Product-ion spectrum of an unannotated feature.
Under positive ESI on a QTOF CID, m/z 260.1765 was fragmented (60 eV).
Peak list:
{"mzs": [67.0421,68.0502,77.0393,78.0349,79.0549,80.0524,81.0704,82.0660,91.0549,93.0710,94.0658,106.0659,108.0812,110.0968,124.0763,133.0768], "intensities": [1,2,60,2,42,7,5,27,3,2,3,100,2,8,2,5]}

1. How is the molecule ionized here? [M+H]+
2. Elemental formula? C15H21N3O
3. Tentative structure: Cc1cnc(C(=O)NC2CCNC23CCC3)c(C)c1
